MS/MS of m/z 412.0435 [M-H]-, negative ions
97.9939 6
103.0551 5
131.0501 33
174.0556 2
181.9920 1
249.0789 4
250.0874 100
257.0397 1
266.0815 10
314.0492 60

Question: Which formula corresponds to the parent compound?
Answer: C19H15N3O4S2
Question: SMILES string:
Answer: Cc1c(C(=O)Nc2ccc(S(=O)(=O)Nc3nccs3)cc2)oc2ccccc12
Question: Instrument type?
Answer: Bruker timsTOF Pro 2
Question: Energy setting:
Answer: 40 eV
Question: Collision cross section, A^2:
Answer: 218.7
